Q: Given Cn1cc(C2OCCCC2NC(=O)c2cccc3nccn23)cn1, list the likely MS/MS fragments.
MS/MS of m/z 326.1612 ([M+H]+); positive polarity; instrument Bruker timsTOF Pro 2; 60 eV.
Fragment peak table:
78.034:540[C5H4N+] 90.034:85[C6H4N+] 92.038:72[C5H4N2+] 95.061:309[C5H7N2+] 117.045:893[C7H5N2+] 118.053:984[C7H6N2+] 119.061:999[C7H7N2+] 132.069:201[C8H8N2+] 144.056:58[C8H6N3+] 145.041:295[C8H5N2O+] 162.067:336[C8H8N3O+] 225.113:100
